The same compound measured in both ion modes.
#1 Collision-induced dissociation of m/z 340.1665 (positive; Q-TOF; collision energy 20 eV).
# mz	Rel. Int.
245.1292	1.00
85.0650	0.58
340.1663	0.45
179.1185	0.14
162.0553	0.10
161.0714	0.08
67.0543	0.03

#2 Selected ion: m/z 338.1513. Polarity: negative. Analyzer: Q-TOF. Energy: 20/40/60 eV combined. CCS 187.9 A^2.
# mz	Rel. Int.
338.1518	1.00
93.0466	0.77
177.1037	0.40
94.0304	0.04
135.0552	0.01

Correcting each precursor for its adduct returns 339.1592 from 340.1665 as [M+H]+; 339.1586 from 338.1513 as [M-H]-.
Q: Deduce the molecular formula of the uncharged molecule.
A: C19H21N3O3
Q: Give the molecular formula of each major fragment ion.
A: from the [M-H]- precursor, 177.1037 C10H13N2O-, 93.0466 C5H5N2-
Q: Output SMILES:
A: CC(=O)Nc1ccc(C(=O)N(CC2CCCO2)c2ccncc2)cc1
